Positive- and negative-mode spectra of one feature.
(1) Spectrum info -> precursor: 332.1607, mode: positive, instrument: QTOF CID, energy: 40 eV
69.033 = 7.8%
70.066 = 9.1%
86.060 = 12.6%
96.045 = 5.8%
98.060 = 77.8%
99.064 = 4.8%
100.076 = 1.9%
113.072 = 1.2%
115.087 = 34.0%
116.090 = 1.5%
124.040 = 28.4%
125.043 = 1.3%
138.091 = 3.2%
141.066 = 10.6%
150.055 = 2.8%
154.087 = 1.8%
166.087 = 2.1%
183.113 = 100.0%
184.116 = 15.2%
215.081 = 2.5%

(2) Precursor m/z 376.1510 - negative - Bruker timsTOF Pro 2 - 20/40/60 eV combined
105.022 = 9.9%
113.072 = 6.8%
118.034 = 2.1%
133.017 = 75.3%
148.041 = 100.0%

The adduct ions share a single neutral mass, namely 331.1534 from 332.1607 as [M+H]+, 331.1528 from 376.1510 as [M+HCOO]-.
Q: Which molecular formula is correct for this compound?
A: C17H21N3O4
Q: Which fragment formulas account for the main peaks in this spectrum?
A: from the [M+HCOO]- precursor, 148.041 C8H6NO2-; 133.017 C7H3NO2-; 113.072 C5H9N2O-; 105.022 C6H3NO-
Q: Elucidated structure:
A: COc1cc(C#N)ccc1OCCCC(=O)N1CCC(C(N)=O)C1
